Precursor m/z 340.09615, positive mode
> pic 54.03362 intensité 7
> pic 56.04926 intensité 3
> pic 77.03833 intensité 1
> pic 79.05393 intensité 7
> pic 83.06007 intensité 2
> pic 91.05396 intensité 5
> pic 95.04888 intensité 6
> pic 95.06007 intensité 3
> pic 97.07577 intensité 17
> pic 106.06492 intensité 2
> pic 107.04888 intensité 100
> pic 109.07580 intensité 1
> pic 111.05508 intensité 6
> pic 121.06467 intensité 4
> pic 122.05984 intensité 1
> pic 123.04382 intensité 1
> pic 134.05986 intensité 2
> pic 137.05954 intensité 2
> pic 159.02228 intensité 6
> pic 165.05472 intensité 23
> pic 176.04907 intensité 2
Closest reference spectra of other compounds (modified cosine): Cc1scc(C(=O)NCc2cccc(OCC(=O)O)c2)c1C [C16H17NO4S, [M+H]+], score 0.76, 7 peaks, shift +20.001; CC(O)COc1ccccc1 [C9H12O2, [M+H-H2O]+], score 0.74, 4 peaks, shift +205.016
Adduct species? [M+H]+
Enter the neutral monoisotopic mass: 339.0889
Formulas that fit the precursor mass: C14H17N3O5S (-0.1 ppm), C9H15ClF5N5O (+1.0 ppm), C14H23ClFNOS2 (-1.4 ppm); 45 CHNOPSFCl formulas within 5 ppm
Empirical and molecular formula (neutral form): C14H17N3O5S
Elemental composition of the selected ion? C14H18N3O5S+
Fragment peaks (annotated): 165.05472 C9H9O3+, 159.02228 C5H7N2O2S+, 107.04888 C7H7O+, 97.07577 C5H9N2+, 79.05393 C6H7+
DBE: 8
Groups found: carboxylic acid, sulfonamide, benzene ring, pyrazole
Top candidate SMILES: Cc1cnn(C)c1S(=O)(=O)NCc1cccc(OCC(=O)O)c1
Instrument: Orbitrap ID-X
Which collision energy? NCE 60
